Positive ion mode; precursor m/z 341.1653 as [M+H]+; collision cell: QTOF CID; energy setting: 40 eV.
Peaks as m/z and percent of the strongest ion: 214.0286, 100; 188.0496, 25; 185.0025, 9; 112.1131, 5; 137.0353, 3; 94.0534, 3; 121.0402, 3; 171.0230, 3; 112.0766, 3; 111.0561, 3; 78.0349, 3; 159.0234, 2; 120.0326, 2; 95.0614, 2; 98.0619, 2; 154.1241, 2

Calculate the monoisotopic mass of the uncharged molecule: 340.1569
Precursor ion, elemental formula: C15H25N4O3S+
Can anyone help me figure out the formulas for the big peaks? 185.0025 C6H5N2O3S+, 121.0402 C6H5N2O+, 112.1131 C7H14N+, 94.0534 C5H6N2+
Write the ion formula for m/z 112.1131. C7H14N+
Anyone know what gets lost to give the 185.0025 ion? C9H20N2
Elemental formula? C15H24N4O3S
From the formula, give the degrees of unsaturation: 6
Contained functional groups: sulfonamide, urea, pyridine
Best-matching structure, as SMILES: CNS(=O)(=O)c1ccc(NC(=O)N2CC(C)(C)C2C(C)C)nc1
